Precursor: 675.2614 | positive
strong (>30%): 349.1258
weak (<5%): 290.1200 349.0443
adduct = [2M+Na]+
neutral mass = 326.1354
formula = C15H17F3N4O
instrument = Bruker timsTOF Pro 2
collision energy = 20 eV
ccs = 240.0
